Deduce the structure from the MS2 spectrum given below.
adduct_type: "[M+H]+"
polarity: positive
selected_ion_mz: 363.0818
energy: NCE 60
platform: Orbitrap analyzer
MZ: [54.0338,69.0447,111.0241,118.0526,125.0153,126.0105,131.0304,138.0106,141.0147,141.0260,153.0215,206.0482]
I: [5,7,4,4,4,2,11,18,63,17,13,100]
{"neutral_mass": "362.0746", "precursor_ion": "C17H14ClF2N4O+", "fragments": "206.0482 C10H9ClN3+; 141.0147 C7H3F2O+; 54.0338 C3H4N+", "formula": "C17H13ClF2N4O", "groups": "amide, benzene ring, aryl fluoride, aryl chloride", "smiles": "O=C(NCCc1nc(-c2ccc(Cl)cc2)n[nH]1)c1cc(F)cc(F)c1"}
